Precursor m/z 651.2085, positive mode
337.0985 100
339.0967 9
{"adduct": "[2M+Na]+", "neutral_mass": "314.1089", "formula": "C17H18N2O2S", "instrument": "Bruker timsTOF Pro 2", "collision_energy": "20/40/60 eV combined", "ccs": "252.0"}
